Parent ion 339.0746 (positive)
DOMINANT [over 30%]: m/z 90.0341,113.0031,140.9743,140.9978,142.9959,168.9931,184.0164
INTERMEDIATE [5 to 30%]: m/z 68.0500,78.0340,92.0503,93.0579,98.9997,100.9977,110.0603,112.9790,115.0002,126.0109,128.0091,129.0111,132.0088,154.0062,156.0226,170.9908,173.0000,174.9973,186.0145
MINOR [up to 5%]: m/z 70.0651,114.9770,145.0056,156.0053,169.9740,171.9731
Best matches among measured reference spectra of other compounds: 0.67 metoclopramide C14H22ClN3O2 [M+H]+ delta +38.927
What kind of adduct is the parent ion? [M+H]+
Neutral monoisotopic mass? 338.0669
Give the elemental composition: C15H15ClN2O5
Annotated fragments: 184.0164 C8H7ClNO2+, 173.0000 C7H6ClO3+, 140.9743 C6H2ClO2+, 132.0088 C7H2NO2+, 126.0109 C6H5ClN+, 93.0579 C6H7N+, 90.0341 C6H4N+, 78.0340 C5H4N+
How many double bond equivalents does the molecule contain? 9
Predicted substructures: carboxylic acid; amide; methoxy; benzene ring; aryl chloride
Which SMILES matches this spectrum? COc1cc(NC(=O)Cc2c(C)noc2C)c(Cl)cc1C(=O)O
Instrument: Bruker timsTOF Pro 2
Energy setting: 60 eV
Collision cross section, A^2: 185.5
